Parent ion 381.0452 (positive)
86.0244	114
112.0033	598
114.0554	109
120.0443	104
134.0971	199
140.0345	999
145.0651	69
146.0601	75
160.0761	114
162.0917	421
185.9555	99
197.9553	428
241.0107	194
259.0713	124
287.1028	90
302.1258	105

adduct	[M+H]+
neutral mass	380.0372
formula	C16H17BrN2O4
smiles	CCOc1cc(C(=O)N2CC(C)(C)Oc3cc(Br)ccc32)on1
instrument	Bruker timsTOF Pro 2
collision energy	40 eV
ccs	181.5
